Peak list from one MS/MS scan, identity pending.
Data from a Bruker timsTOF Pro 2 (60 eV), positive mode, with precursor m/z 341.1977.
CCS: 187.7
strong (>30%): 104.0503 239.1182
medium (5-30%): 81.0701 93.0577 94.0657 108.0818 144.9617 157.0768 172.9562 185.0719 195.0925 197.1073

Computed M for [M+H]+: 341.1977 - 1.0073 = 340.1904
39 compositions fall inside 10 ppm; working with C19H24N4O2 (+1.5 ppm; RDBE 10).
Given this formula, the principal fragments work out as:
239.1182 C15H15N2O+, loss of C4H10N2O
197.1073 C13H13N2+, loss of C6H12N2O2
195.0925 C13H11N2+, loss of C6H14N2O2
185.0719 C11H9N2O+, loss of C8H16N2O
157.0768 C10H9N2+, loss of C9H16N2O2
Fragment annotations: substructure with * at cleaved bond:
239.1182 *C(=O)c1nc(-c2ccccc2)n2c1CCCCC2
Compound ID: N-ethyl-2-({3-phenyl-5H,6H,7H,8H,9H-imidazo[1,5-a]azepin-1-yl}formamido)acetamide; molecular formula C19H24N4O2; SMILES CCNC(=O)CNC(=O)c1nc(-c2ccccc2)n2c1CCCCC2
